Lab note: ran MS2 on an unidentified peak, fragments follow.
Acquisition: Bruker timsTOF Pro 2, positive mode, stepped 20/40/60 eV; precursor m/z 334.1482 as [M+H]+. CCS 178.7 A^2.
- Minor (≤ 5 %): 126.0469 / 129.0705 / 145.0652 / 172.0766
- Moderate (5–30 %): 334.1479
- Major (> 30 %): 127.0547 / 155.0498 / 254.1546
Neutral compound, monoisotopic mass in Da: 333.1399. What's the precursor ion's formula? C18H24NO3S+. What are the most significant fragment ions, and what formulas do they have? 254.1546 C17H20NO+, 155.0498 C11H7O+, 129.0705 C10H9+, 127.0547 C10H7+. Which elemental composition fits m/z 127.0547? C10H7+. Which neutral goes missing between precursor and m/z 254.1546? CH4O2S. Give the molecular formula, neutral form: C18H23NO3S. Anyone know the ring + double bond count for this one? 8. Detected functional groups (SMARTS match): amide; benzene ring. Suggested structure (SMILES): CCC(CC)(CNC(=O)c1ccc2ccccc2c1)S(C)(=O)=O. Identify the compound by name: N-(2-ethyl-2-methanesulfonylbutyl)naphthalene-2-carboxamide.
